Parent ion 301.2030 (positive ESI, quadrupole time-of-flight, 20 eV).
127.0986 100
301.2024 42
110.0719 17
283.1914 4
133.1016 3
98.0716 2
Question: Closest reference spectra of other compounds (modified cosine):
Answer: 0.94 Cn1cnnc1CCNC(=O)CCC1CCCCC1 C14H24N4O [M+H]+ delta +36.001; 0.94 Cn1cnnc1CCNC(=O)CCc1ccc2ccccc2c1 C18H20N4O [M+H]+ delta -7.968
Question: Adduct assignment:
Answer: [M+H]+
Question: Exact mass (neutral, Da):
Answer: 300.1950
Question: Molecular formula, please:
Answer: C17H24N4O
Question: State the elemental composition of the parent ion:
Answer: C17H25N4O+
Question: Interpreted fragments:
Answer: 283.1914 C17H23N4+; 127.0986 C5H11N4+; 110.0719 C5H8N3+
Question: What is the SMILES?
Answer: CC(C)C(CC(=O)NCCc1nncn1C)c1ccccc1
Question: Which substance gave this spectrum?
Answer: 4-methyl-N-[2-(4-methyl-4H-1,2,4-triazol-3-yl)ethyl]-3-phenylpentanamide
